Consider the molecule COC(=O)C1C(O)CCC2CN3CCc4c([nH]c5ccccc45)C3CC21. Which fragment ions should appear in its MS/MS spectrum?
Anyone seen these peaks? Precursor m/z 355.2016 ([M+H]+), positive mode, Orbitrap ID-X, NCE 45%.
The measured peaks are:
peak_mz;RelativeIntensity;ion
134.0962;3;C9H12N+
144.0807;100;C10H10N+
162.0914;3;C10H12NO+
180.1021;2;C10H14NO2+
194.1177;3;C11H16NO2+
212.1285;19;C11H18NO3+
224.1287;3;C12H18NO3+
